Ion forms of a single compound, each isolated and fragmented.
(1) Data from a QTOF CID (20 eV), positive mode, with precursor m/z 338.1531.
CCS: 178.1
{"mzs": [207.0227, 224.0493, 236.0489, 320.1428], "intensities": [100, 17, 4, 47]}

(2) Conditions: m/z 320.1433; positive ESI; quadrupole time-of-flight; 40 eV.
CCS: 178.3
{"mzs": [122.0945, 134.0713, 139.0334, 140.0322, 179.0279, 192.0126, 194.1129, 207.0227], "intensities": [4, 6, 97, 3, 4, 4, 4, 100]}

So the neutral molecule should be 337.1458 from 338.1531 as [M+H]+; 337.1466 from 320.1433 as [M+H-H2O]+.
Q: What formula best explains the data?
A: C16H23N3O3S
Q: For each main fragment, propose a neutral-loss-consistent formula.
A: from the [M+H-H2O]+ precursor, 207.0227 C9H7N2O2S+, 192.0126 C9H6NO2S+, 179.0279 C8H7N2OS+, 139.0334 C6H7N2S+
Q: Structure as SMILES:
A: CCC(C)C(C)(O)CNC(=O)c1cnc2sc(C)c(C)n2c1=O
